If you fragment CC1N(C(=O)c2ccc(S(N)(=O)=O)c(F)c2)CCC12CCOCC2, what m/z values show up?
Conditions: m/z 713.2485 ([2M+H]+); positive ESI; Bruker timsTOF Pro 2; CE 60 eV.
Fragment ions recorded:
93.0704 4 = C7H9+; 95.0866 3 = C7H11+; 109.1015 2 = C8H13+; 121.1019 7; 201.9972 20 = C7H5FNO3S+; 357.1281 100 = C16H22FN2O4S+
CCS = 256.5
